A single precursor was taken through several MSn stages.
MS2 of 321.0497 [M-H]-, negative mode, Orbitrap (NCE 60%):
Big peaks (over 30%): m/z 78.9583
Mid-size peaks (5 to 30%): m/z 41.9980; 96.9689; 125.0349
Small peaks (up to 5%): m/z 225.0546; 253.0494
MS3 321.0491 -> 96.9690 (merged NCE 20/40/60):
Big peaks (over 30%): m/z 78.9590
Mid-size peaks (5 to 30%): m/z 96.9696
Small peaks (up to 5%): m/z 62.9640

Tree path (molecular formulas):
C10H14N2O8P- -(C10H12N2O4)-> H2O4P-
- Formula: C10H15N2O8P
- Structure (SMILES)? Cc1cn(C2CC(O)C(COP(=O)(O)O)O2)c(=O)[nH]c1=O
- What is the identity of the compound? 5'-Thymidylic acid
